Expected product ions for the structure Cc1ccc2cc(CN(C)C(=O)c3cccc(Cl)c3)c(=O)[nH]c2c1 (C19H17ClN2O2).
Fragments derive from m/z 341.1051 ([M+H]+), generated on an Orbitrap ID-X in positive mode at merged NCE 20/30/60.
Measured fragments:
144.0806 : 34 | 148.0391 : 5 | 172.0757 : 100 | 191.0815 : 8 | 341.1059 : 5.
